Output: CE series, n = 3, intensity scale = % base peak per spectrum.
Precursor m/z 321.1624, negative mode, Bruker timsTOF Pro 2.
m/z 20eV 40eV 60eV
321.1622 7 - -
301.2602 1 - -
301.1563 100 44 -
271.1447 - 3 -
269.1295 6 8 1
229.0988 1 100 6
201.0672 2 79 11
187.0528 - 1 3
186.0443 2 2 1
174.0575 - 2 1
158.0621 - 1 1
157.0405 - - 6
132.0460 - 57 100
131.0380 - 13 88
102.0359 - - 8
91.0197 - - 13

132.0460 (C8H6NO-) becomes the base peak at high energy, while 301.1563 (C17H21N2O3-) holds that role at low energy.
Which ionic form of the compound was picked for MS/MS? [M-H]-
For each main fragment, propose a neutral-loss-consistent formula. 301.1563 C17H21N2O3-; 229.0988 C13H13N2O2-; 201.0672 C11H9N2O2-; 132.0460 C8H6NO-; 131.0380 C8H5NO-
Suggest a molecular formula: C17H23FN2O3
Predicted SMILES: COC1(C)CC(NC(=O)c2ccc(F)c(NC(C)=O)c2)C1(C)C
Best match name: 3-acetamido-4-fluoro-N-(3-methoxy-2,2,3-trimethylcyclobutyl)benzamide
